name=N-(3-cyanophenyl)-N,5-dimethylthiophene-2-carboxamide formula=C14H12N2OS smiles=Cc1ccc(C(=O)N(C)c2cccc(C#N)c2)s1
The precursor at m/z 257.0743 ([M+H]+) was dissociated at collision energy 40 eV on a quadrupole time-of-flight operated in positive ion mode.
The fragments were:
over 30% | 125.006 [C6H5OS+]
5 to 30% | 97.011 [C5H5S+] 131.061 [C8H7N2+]
up to 5% | 102.034 [C7H4N+] 104.050 [C7H6N+] 159.056 [C9H7N2O+]
